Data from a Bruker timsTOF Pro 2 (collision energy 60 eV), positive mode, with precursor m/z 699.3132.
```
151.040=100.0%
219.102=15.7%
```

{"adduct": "[2M+H]+", "formula": "C18H23NO6", "fragments": "219.102 C13H15O3+, 151.040 C8H7O3+", "groups": "carboxylic acid, amide, methoxy, benzene ring, morpholine", "smiles": "COc1cc(C(=O)N2CCOCC2C(=O)O)ccc1OC1CCCC1"}
